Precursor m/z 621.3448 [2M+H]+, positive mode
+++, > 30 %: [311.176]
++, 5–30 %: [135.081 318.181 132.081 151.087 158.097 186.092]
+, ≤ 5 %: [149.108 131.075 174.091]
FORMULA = C19H22N2O2
PRECURSOR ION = C38H45N4O4+
FRAGMENTS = 311.176 C19H23N2O2+, 186.092 C12H12NO+, 158.097 C11H12N+, 135.081 C9H11O+, 132.081 C9H10N+
GROUPS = amide; secondary amine; benzene ring
SMILES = Cc1cccc(OC(C)C(=O)Nc2cccc3c2CCNC3)c1
INSTRUMENT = Bruker timsTOF Pro 2
COLLISION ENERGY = stepped 20/40/60 eV
CCS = 263.4
